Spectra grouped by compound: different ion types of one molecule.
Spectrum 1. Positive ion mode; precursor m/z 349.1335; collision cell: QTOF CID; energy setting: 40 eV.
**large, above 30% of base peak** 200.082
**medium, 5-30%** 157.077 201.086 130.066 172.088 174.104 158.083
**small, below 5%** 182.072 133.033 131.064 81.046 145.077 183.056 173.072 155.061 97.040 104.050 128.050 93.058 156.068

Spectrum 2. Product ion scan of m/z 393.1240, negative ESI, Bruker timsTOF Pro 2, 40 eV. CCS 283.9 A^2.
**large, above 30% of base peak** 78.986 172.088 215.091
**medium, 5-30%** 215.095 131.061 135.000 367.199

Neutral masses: 348.1262 from 349.1335 as [M+H]+; 348.1258 from 393.1240 as [M+HCOO]-.
Question: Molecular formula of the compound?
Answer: C16H20N4O3S
Question: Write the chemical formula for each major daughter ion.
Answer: from the [M+H]+ precursor, 200.082 C11H10N3O+, 182.072 C11H8N3+, 174.104 C10H12N3+, 172.088 C10H10N3+, 157.077 C10H9N2+
Question: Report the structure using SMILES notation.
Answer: Cc1nn(-c2ccccc2)cc1NC(=O)NC1(C)CCS(=O)(=O)C1
